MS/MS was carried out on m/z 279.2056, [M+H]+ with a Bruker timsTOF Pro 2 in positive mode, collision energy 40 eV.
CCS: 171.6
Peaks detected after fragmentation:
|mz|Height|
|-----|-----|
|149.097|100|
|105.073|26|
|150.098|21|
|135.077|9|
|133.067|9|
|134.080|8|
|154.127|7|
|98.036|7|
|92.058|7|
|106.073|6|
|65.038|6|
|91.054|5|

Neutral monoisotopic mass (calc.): 278.1994. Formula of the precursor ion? C16H27N2O2+. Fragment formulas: 149.097 C10H13O+, 133.067 C9H9O+, 105.073 C8H9+, 91.054 C7H7+, 65.038 C5H5+. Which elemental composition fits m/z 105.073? C8H9+. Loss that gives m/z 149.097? C6H14N2O. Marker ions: 91.054 = benzyl/tropylium. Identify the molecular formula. C16H26N2O2. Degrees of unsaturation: 5. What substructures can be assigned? amide; methoxy; primary amine; benzene ring. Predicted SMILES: COc1c(C)cc(CN(C)C(=O)C(N)C(C)C)cc1C.
